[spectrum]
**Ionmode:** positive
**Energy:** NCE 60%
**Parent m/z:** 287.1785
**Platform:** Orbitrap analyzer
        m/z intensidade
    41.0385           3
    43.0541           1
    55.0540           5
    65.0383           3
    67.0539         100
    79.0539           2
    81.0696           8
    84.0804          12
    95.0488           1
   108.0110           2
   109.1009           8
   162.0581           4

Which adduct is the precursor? [M+H]+. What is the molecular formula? C14H26N2O2S. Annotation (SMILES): C1CCN(S(C)(=O)=O)CC1NC1CCC12CCCC2.
